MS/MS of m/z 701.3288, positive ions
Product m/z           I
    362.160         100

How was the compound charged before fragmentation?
[2M+Na]+
Which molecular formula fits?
C18H21N5O2
MS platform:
Bruker timsTOF Pro 2
Which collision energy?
40 eV
Collision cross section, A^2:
251.5
